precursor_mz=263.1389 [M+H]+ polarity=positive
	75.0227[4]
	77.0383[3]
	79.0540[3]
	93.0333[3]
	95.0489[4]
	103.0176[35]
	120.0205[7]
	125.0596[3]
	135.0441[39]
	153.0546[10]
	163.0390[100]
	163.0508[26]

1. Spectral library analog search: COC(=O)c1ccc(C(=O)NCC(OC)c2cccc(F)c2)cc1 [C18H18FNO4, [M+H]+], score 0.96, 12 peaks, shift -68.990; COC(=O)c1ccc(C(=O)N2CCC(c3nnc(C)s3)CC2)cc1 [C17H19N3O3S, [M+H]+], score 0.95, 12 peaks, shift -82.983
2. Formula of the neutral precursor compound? C14H18N2O3
3. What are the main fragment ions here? 163.0390 C9H7O3+, 135.0441 C8H7O2+, 120.0205 C7H4O2+, 103.0176 C7H3O+, 95.0489 C6H7O+, 79.0540 C6H7+, 77.0383 C6H5+, 75.0227 C6H3+
4. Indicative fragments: 77.0383 = phenyl
5. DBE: 7
6. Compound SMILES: COC(=O)c1ccc(C(=O)N2CCC(N)CC2)cc1
7. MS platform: Orbitrap ID-X
8. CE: NCE 60%
